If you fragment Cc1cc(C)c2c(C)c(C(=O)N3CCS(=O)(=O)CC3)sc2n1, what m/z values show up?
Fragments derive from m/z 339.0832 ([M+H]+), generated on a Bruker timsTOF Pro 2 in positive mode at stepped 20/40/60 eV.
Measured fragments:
115.0550	4,
131.0741	3,
132.0813	4,
142.0655	3,
143.0730	3,
144.0815	7,
175.0457	3,
176.0535	53,
178.0640	12,
190.0694	3,
191.0763	7,
202.0690	3,
204.0483	14,
339.0836	100
Collision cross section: 181.8
